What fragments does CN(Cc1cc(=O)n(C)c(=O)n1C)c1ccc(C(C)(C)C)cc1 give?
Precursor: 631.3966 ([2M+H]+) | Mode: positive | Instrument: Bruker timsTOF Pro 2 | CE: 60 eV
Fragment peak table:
148.113 : 34 C10H14N+, 163.138 : 24 C11H17N+, 176.143 : 100, 177.153 : 4 C12H19N+, 260.140 : 69, 316.203 : 21
CCS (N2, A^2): 240.9
